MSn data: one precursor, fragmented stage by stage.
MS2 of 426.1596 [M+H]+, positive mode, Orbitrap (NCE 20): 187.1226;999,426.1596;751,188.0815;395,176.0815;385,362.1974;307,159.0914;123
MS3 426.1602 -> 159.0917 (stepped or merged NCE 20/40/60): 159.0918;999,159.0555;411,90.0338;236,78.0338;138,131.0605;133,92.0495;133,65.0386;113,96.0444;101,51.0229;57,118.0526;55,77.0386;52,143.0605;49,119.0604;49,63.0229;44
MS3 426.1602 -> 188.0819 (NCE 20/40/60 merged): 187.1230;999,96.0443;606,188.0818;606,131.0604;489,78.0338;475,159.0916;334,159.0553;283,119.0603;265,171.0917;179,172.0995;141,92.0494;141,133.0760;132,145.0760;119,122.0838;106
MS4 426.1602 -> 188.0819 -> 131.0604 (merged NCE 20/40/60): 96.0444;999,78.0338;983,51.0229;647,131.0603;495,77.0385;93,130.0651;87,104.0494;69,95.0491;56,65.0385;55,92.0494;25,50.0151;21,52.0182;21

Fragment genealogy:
C21H24N5O3S+ -(C11H13N3O3S)-> C10H11N2+
C21H24N5O3S+ -(C11H14N2O2S)-> C10H10N3O+ -(C2H3NO)-> C8H7N2+
Chemical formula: C21H23N5O3S
Output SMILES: Cc1nc2ccccn2c1C(=O)N1CCC(N2c3ccccc3N(C)S2(=O)=O)CC1
